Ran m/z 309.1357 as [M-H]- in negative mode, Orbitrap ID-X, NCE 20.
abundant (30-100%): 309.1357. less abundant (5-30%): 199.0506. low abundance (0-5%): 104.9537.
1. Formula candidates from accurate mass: C17H18N4O2 (0.0 ppm), C14H27FO2S2 (-2.2 ppm), C10H18N10S (-2.2 ppm); 17 CHNOPSFCl formulas within 5 ppm
2. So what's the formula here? C17H18N4O2
3. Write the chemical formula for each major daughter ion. 199.0506 C11H7N2O2-
4. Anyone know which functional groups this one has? amide, benzene ring, pyrimidine
5. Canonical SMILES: Cn1cccc1CNC(=O)CCc1nc(=O)c2ccccc2[nH]1
